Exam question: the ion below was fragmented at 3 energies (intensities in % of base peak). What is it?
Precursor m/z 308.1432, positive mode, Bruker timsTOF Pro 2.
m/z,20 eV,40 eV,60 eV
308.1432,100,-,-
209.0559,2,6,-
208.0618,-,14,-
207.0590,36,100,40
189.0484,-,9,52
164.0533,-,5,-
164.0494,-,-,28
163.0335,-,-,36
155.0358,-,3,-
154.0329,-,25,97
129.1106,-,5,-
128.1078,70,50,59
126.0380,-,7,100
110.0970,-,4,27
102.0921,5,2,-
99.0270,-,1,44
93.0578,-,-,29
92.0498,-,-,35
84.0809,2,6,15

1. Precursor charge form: [M+H]+
2. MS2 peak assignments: 207.0590 C10H11N2OS+, 189.0484 C10H9N2S+, 163.0335 C8H7N2S+, 128.1078 C7H14NO+, 110.0970 C7H12N+, 93.0578 C6H7N+, 92.0498 C6H6N+, 84.0809 C5H10N+
3. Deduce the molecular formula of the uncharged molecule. C15H21N3O2S
4. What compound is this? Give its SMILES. Cc1sc2nc(C(C)N3CCCC(O)C3)[nH]c(=O)c2c1C
